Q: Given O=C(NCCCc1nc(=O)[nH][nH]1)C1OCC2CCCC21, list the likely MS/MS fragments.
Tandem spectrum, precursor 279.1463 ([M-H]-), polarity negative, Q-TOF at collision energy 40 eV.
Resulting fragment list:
141.0785 100
154.0876 43
279.1462 26
124.0520 15
124.0772 14
221.1290 5
Ion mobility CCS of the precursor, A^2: 163.4
